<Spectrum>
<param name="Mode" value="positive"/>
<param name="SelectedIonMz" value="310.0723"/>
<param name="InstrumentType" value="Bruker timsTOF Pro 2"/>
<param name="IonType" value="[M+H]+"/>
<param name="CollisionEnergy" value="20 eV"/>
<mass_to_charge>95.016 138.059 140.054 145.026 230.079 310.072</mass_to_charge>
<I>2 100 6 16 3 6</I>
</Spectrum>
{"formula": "C12H14F3NO3S", "smiles": "CN(CCS(C)(=O)=O)C(=O)Cc1cc(F)c(F)cc1F"}
